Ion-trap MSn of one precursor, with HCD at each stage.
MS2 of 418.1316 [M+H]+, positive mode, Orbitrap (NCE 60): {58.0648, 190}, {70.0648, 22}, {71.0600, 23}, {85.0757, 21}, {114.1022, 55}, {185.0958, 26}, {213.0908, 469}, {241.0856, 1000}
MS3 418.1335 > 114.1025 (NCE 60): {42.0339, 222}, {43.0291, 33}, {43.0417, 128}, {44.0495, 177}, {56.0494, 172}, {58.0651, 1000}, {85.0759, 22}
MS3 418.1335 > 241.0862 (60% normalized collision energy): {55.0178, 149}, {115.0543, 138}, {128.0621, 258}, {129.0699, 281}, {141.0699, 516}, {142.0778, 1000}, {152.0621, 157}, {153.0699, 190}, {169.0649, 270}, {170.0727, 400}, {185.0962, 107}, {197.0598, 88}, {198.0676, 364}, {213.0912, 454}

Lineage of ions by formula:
C21H24NO6S+ -(C6H11NO3S)-> C15H13O3+
{"formula": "C21H23NO6S", "smiles": "Cc1coc2c1c(C)cc1oc(=O)c(CC(=O)NC3(C)CCS(=O)(=O)C3)c(C)c12", "name": "N-(3-methyl-1,1-dioxidotetrahydro-3-thienyl)-2-(3,4,9-trimethyl-7-oxo-7H-furo[2,3-f]chromen-8-yl)acetamide"}
